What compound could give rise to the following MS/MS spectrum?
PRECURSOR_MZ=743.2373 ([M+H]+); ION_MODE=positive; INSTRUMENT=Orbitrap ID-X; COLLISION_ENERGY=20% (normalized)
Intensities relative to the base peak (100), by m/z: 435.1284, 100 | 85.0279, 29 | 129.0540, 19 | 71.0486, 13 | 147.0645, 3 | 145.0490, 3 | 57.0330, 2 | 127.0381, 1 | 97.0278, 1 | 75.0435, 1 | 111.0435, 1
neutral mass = 742.2320
formula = C33H42O19
class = Flavonoid glycosides
name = Troxerutin
smiles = CC1OC(OCC2OC(Oc3c(-c4ccc(OCCO)c(OCCO)c4)oc4cc(OCCO)cc(O)c4c3=O)C(O)C(O)C2O)C(O)C(O)C1O
